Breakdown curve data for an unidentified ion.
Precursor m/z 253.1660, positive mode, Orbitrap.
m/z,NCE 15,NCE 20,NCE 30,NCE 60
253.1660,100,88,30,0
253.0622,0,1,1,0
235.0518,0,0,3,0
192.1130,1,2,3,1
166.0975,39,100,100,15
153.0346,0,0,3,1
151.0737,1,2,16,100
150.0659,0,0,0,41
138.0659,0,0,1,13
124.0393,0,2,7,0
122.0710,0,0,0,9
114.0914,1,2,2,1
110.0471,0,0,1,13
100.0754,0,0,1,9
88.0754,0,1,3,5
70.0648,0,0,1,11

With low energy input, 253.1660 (C12H21N4O2+) is the prominent product ion; with high energy input, 151.0737 (C7H9N3O+) is.
ADDUCT: [M+H]+
FRAGMENTS: 166.0975 C8H12N3O+; 151.0737 C7H9N3O+; 150.0659 C7H8N3O+; 138.0659 C6H8N3O+; 110.0471 C5H6N2O+; 70.0648 C4H8N+
FORMULA: C12H20N4O2
SMILES: COc1c(C)ncnc1N1CCN(CCO)CC1
